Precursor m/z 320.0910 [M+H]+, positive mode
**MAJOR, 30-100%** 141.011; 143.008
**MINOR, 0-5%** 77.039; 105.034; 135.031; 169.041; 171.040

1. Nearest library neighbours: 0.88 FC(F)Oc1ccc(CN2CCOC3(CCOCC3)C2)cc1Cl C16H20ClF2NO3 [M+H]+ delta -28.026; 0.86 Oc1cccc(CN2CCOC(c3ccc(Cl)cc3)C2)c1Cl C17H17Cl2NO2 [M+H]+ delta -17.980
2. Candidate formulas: C14H14ClN5O2 (+0.4 ppm), C14H13F4NO3 (+1.8 ppm), C19H13NO4 (-2.3 ppm), C17H18FNS2 (-8.6 ppm), C14H19ClFNO2S (+8.8 ppm); 65 CHNOPSFCl formulas within 10 ppm
3. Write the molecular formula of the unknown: C14H14ClN5O2
4. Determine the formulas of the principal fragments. 141.011 C7H6ClO+
5. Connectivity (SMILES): CCOc1ccc(CNc2nc(=O)c3cn[nH]c3[nH]2)cc1Cl
6. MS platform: Bruker timsTOF Pro 2
7. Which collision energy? 40 eV
8. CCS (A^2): 175.1
